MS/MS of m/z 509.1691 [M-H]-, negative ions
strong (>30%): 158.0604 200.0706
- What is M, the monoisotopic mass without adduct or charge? 510.1766
- Provide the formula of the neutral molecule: C28H25F3N2O4
- What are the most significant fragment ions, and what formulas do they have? 158.0604 C10H8NO-
- Give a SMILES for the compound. COc1ccc2nccc(C(=O)CCC3CCN(CC#Cc4cc(F)cc(F)c4F)CC3C(=O)O)c2c1
- Instrument: Orbitrap ID-X
- Collision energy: 30% (normalized)
